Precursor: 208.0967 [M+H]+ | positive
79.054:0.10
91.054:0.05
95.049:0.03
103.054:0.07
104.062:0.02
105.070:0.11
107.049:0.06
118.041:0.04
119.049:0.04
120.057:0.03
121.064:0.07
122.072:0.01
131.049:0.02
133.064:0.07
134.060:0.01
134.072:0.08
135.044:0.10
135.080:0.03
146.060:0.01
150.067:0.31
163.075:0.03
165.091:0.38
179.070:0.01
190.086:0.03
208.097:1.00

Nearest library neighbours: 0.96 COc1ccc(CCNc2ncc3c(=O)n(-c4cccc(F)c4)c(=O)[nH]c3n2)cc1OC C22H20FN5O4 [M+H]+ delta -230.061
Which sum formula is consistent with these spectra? C11H13NO3
Proposed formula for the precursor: C11H14NO3+
Major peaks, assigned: 165.091 C10H13O2+, 150.067 C9H10O2+, 135.044 C8H7O2+, 105.070 C8H9+, 79.054 C6H7+
What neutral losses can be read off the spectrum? CHNO (isocyanic acid) to 165.091
What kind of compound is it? Organoheterocyclic compounds / Isoquinolines and derivatives
Which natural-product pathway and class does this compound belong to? Alkaloids; Pseudoalkaloids; Isoindole alkaloids
Name: Corydaldine
Resolved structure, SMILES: COc1cc2c(cc1OC)C(=O)NCC2
MS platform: Orbitrap ID-X
CE: NCE 20/45/60 merged
